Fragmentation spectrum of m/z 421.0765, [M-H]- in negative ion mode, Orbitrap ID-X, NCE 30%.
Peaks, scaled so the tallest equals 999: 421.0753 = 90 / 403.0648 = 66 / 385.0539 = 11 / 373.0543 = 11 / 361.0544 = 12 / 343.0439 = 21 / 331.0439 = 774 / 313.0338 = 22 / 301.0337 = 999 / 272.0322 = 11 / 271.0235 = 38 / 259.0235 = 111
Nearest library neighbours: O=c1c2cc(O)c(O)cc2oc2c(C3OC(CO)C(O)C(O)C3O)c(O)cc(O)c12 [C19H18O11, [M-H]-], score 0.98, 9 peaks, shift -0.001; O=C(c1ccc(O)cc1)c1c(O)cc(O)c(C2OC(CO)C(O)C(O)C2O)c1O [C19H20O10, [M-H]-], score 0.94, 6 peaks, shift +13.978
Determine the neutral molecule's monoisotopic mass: 422.0849
Possible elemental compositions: C11H21F2N4O7PS (+0.3 ppm), C16H22Cl2FN4O2P (-0.9 ppm), C22H16FN2O4P (+1.4 ppm), C13H11FN10O6 (-2.2 ppm), C19H18O11 (-2.7 ppm); 139 CHNOPSFCl formulas within 5 ppm
Molecular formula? C19H18O11
Fragmentation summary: 403.0648 C19H15O10-; 331.0439 C16H11O8-; 301.0337 C15H9O7-; 271.0235 C14H7O6-; 259.0235 C13H7O6-
Into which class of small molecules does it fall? 1-benzopyrans
Biosynthetic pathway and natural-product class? Shikimates and Phenylpropanoids > Xanthones
Give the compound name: Mangiferin
Give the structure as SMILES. c1c(O)c(O)cc2c(=O)c3c(O)c(C4OC(CO)C(O)C(O)C4O)c(O)cc3oc12
